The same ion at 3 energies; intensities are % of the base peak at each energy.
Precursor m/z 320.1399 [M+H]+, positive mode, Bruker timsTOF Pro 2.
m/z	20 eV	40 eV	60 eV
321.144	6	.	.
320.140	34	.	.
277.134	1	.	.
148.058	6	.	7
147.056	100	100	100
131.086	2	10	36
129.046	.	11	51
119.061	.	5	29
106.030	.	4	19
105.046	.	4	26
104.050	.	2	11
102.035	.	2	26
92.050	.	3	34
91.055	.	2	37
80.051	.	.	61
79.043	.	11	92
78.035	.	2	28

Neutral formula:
C19H17N3O2
SMILES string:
c1cncc(-c2cc(C(=O)NCc3ccc4c(c3)CCC4)no2)c1
